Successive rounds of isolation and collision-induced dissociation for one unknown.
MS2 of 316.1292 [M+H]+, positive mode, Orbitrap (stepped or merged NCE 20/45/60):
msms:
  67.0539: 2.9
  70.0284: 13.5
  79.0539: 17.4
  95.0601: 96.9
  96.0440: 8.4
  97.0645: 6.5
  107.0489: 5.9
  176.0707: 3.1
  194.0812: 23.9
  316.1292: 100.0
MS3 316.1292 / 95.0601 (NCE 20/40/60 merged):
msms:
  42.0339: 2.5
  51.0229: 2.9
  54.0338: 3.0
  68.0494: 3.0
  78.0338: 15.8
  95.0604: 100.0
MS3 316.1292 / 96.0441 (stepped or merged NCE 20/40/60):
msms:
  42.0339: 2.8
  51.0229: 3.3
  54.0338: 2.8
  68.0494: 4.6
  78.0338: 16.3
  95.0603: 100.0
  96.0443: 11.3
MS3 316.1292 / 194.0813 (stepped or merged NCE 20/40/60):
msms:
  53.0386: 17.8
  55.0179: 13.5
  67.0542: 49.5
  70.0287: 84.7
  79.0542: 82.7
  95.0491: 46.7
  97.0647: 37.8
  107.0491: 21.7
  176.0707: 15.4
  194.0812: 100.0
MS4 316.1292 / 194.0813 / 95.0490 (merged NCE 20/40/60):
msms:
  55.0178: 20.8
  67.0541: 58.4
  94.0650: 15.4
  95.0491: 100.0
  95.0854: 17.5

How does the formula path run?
C16H18N3O4+, minus C11H11NO4 gives C5H7N2+
C16H18N3O4+, minus C11H12N2O3 gives C5H6NO+
C16H18N3O4+, minus C6H6N2O gives C10H12NO3+, minus C4H5NO2 gives C6H7O+
formula	C16H17N3O4
smiles	CC(C(=O)Nc1ccncc1)N1C(=O)C2C3CCC(O3)C2C1=O
